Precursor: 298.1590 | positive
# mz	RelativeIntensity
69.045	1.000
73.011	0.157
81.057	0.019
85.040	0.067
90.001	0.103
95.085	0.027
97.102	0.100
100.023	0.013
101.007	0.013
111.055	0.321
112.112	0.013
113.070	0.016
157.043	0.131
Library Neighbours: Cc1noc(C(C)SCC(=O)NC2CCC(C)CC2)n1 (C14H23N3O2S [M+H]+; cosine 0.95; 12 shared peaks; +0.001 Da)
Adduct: [M+H]+
Candidate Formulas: C14H20F5N (+0.4 ppm), C14H23N3O2S (+2.1 ppm), C11H21F2N3O4 (+5.8 ppm); 20 CHNOPSFCl formulas within 10 ppm
Formula: C14H23N3O2S
Fragments: 111.055 C5H7N2O+, 73.011 C3H5S+, 69.045 C3H5N2+
Name: 2-{[1-(3-methyl-1,2,4-oxadiazol-5-yl)ethyl]sulfanyl}-N-(2-methylcyclohexyl)acetamide
Smiles: CC(SCC(=O)NC1CCCCC1C)c1nc(C)no1
Instrument: Bruker timsTOF Pro 2
Collision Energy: 60 eV
Ccs: 172.1
